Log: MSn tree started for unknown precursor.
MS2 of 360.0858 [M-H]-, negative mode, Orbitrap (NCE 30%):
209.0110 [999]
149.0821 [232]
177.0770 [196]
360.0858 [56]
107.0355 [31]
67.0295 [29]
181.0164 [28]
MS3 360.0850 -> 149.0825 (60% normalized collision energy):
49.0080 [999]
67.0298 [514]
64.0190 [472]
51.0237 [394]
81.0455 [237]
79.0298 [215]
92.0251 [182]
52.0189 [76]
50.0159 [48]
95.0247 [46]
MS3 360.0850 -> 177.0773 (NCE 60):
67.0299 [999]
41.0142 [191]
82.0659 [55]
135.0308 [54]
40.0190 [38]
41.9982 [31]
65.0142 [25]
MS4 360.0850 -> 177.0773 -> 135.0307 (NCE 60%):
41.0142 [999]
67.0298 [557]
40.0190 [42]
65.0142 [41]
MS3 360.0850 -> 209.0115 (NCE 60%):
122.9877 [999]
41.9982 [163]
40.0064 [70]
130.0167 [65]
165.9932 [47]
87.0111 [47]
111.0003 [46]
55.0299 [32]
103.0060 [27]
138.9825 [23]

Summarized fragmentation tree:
C16H15ClN5O3- -(C9H6ClNO3)-> C7H9N4-
C16H15ClN5O3- -(C8H6ClNO2)-> C8H9N4O- -(C3H6)-> C5H3N4O-
Q: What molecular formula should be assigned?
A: C16H16ClN5O3
Q: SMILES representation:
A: COc1ccc(Cl)cc1C(=O)Nc1nnc(-c2ccnn2C(C)C)o1
